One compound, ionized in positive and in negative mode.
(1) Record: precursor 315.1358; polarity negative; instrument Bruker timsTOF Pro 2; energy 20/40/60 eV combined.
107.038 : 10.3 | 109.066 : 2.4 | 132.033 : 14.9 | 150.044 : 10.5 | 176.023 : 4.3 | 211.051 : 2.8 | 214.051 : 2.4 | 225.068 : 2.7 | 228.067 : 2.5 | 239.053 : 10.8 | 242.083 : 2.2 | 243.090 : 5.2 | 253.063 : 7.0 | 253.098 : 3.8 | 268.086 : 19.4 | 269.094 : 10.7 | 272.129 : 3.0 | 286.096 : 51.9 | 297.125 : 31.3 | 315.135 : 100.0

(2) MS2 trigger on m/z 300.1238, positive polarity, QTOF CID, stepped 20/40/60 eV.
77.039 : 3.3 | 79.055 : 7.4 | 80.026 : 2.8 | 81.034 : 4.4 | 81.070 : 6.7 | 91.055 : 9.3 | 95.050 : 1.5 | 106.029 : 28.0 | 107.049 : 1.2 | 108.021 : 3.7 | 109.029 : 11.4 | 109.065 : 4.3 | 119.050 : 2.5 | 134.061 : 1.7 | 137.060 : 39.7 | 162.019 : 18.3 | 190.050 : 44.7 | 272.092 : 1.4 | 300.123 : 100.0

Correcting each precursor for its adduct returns 316.1431 from 315.1358 as [M-H]-, 316.1431 from 300.1238 as [M+H-NH3]+.
1. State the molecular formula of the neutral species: C17H20N2O4
2. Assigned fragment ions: from the [M+H-NH3]+ precursor, 190.050 C10H8NO3+, 162.019 C8H4NO3+, 137.060 C8H9O2+, 109.029 C6H5O2+, 106.029 C6H4NO+
3. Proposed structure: O=C(Nc1ccc(OCC)cc1C(N)=O)c1ccoc1CCC
